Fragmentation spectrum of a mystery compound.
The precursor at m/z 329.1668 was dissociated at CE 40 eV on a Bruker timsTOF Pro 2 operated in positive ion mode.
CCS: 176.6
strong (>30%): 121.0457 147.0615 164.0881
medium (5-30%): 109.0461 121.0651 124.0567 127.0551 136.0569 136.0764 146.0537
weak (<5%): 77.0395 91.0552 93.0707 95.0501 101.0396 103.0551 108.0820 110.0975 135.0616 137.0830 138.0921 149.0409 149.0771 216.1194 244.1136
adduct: [M+H]+
neutral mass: 328.1587
precursor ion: C19H22FN2O2+
diagnostic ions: 109.0461 = fluorobenzyl
formula: C19H21FN2O2
smiles: O=C(NC1CC1)C(c1ccc(F)cc1)N1CCCc2occc2C1
